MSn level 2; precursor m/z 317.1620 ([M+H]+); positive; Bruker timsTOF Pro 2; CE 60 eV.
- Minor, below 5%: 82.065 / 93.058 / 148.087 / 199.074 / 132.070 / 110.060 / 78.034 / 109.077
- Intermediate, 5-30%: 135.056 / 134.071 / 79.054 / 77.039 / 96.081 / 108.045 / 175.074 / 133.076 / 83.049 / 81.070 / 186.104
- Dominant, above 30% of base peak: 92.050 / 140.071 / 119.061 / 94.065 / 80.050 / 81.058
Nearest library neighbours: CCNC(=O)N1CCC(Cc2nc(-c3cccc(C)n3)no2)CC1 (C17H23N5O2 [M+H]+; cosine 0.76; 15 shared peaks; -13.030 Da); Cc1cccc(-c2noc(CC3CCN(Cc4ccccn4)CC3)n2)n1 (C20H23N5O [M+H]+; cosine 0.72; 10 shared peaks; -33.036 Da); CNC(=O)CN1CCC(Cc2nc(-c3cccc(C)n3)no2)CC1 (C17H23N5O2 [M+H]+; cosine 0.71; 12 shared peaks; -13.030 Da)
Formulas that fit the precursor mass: C8H22ClFN8O2 (+2.8 ppm), C16H20N4O3 (+3.7 ppm), C13H22ClFN6 (-9.9 ppm); 35 CHNOPSFCl formulas within 10 ppm
Chemical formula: C16H20N4O3
Identify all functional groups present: methoxy; carbamate; pyridine; piperidine
Best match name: methyl 4-{[3-(6-methylpyridin-2-yl)-1,2,4-oxadiazol-5-yl]methyl}piperidine-1-carboxylate
Structure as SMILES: COC(=O)N1CCC(Cc2nc(-c3cccc(C)n3)no2)CC1
